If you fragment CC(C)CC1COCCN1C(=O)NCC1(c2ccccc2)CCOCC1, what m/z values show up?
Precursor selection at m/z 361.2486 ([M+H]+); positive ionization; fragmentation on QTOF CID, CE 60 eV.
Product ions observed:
70.0297:56[C3H4NO+] 81.0704:13[C6H9+] 83.0860:38[C6H11+] 86.0608:62[C4H8NO+] 88.0398:100[C3H6NO2+] 91.0551:46[C7H7+] 114.0554:90[C5H8NO2+] 129.0696:19[C10H9+]
